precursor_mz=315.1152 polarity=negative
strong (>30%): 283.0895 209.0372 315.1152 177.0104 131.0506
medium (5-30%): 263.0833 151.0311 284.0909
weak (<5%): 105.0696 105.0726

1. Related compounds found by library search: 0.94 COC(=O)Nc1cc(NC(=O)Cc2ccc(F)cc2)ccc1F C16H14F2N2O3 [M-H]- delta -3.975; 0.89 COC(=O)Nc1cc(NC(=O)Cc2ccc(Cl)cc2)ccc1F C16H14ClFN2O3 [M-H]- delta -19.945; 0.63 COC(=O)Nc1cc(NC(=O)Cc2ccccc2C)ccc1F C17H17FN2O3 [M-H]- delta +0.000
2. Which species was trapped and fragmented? [M-H]-
3. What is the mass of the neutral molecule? 316.1223
4. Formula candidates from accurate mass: C17H17FN2O3 (+0.5 ppm), C14H22Cl2N4 (+1.0 ppm), C10H23ClFN4O2P (-2.0 ppm), C13H26Cl2O4 (+5.3 ppm), C11H19F3N2O5 (-6.7 ppm); 53 CHNOPSFCl formulas within 10 ppm
5. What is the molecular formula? C17H17FN2O3
6. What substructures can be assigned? amide, methoxy, carbamate, benzene ring, aryl fluoride
7. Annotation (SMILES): COC(=O)Nc1cc(NC(=O)Cc2ccc(C)cc2)ccc1F
8. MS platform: Bruker timsTOF Pro 2
9. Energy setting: stepped 20/40/60 eV
10. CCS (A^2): 182.1
